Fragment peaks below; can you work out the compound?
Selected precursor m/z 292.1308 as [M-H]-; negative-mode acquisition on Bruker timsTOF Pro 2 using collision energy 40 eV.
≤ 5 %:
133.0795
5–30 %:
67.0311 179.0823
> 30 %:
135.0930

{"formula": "C14H19N3O4", "smiles": "O=C(O)C1COCCN1C(=O)c1ccn(C2CCCC2)n1"}
